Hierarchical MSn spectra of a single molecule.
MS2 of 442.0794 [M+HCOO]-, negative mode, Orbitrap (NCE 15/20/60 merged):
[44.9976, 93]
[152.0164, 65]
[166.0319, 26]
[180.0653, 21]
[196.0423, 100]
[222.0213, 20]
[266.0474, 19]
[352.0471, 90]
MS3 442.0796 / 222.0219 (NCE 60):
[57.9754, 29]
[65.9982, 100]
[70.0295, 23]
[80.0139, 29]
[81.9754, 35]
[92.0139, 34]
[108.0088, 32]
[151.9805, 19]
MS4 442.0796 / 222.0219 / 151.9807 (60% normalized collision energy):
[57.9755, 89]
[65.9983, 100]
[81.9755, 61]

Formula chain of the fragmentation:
C18H20NO10S-, minus C8H12O7 gives C10H8NO3S-
formula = C17H19NO8S
class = Amino acids, peptides, and analogues
smiles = Cc1oc(=O)oc1COC(=O)C1=C(C2CCCO2)SC2C(C(C)O)C(=O)N12
